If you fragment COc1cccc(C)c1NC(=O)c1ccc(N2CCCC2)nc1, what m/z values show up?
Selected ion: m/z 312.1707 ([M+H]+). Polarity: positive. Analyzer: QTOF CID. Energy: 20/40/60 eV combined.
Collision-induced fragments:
strong (>30%): 148.100 312.171
medium (5-30%): 119.061 120.070 147.092 175.087 238.098 269.152 280.145
weak (<5%): 106.052 107.060 197.072 198.083 268.145 278.129 297.147
